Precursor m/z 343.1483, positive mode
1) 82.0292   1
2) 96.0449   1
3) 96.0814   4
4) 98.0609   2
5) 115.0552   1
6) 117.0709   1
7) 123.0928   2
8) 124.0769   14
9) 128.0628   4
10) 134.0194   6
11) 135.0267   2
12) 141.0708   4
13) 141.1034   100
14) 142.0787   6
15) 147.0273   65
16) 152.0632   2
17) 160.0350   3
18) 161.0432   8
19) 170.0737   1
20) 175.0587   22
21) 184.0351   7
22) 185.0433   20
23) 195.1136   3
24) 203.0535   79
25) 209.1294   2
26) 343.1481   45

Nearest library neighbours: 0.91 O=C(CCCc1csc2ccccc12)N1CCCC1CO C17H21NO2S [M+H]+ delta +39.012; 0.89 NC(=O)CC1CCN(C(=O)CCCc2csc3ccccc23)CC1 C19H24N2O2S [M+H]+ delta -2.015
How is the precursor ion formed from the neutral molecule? [M+H]+
Q: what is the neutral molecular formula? C19H22N2O2S
What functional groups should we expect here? amide; lactam; benzene ring; piperidine; thiophene
Name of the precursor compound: rac-(4aR,7aS)-1-[4-(1-benzothiophen-3-yl)butanoyl]-octahydro-1H-pyrrolo[3,4-b]pyridin-5-one
Structure, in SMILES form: O=C1NCC2C1CCCN2C(=O)CCCc1csc2ccccc12
Instrument: Bruker timsTOF Pro 2
Collision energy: 20/40/60 eV combined
Collision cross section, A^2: 177.1
